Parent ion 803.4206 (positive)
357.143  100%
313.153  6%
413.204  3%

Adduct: [2M+Na]+
Exact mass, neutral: 390.2155
Which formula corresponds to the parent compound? C21H30N2O5
Interpreted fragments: 413.204 C21H30N2NaO5+, 357.143 C17H22N2NaO5+, 313.153 C16H22N2NaO3+
Groups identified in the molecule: ester; amide; carbamate; benzene ring; piperidine
Please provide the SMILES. C1(C)CCN(C(=O)C(C)OC(=O)c2cccc(NC(=O)OC(C)(C)C)c2)CC1
MS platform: Bruker timsTOF Pro 2
CE: 60 eV
Collision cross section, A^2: 273.2
